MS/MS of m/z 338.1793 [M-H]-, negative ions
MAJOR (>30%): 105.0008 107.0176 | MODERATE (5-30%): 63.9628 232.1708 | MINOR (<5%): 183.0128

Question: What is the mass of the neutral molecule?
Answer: 339.1868
Question: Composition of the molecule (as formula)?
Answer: C18H29NO3S
Question: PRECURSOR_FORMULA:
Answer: C18H28NO3S-
Question: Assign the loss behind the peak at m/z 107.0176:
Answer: C15H21NO
Question: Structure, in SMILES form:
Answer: C1C2CC3CC1CC(C2)C3CNC(=O)C(C)(C)S(=O)(=O)C1CC1
Question: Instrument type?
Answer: Bruker timsTOF Pro 2
Question: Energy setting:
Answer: 60 eV
Question: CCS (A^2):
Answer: 185.7
